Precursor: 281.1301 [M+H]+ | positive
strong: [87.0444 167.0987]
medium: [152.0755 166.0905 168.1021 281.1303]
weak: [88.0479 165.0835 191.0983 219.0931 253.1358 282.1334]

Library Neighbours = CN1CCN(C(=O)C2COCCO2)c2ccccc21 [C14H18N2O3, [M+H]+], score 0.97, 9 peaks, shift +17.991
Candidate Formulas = C14H17FN2O3 (+1.8 ppm), C9H21ClN6S (-3.1 ppm), C13H22ClFO3 (-4.7 ppm), C9H18ClFN6O (+4.8 ppm); 24 CHNOPSFCl formulas within 10 ppm
Formula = C14H17FN2O3
Neutral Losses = CO (carbon monoxide) to 253.1358
Rdbe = 7
Smiles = CN1CCN(C(=O)C2COCCO2)c2cc(F)ccc21
Name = 4-(1,4-dioxane-2-carbonyl)-6-fluoro-1-methyl-1,2,3,4-tetrahydroquinoxaline
Instrument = Bruker timsTOF Pro 2
Collision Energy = 20 eV
Ccs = 158.7
